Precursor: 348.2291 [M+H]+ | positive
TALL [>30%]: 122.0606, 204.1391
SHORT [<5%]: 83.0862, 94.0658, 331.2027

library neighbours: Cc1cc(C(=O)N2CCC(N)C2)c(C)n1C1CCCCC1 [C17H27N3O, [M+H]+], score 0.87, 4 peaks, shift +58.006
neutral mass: 347.2209
formula: C19H29N3O3
rdbe: 7
groups: amide, methoxy, pyrrolidine
smiles: COC1CC(C(N)=O)N(C(=O)c2cc(C)n(C3CCCCC3)c2C)C1
instrument: Bruker timsTOF Pro 2
collision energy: 20/40/60 eV combined
ccs: 189.8
